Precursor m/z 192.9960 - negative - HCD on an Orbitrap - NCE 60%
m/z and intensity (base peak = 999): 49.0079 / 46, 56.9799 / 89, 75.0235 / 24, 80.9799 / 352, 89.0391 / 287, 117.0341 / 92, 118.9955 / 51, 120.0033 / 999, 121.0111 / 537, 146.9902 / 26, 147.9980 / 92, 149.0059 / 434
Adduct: [M-H]-
Precursor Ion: C9H5O3S-
Formula: C9H6O3S
Rdbe: 7
Groups: carboxylic acid; phenol; benzene ring; thiophene
Smiles: O=C(O)c1cc(O)c2sccc2c1
